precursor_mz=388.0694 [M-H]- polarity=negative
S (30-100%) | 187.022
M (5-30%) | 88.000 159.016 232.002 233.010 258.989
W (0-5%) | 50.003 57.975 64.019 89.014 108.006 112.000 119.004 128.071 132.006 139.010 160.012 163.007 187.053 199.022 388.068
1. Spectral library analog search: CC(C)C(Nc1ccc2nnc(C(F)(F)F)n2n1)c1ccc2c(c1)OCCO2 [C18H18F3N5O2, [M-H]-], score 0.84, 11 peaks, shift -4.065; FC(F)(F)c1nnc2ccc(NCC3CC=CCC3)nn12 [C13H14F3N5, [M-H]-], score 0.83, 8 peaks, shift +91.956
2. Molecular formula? C14H14F3N5O3S
3. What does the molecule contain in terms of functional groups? carboxylic acid, amide, thioether, piperidine, trifluoromethyl
4. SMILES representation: O=C(O)C1CCN(C(=O)CSc2ccc3nnc(C(F)(F)F)n3n2)CC1
5. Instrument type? Orbitrap ID-X
6. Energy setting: stepped or merged NCE 20/30/60
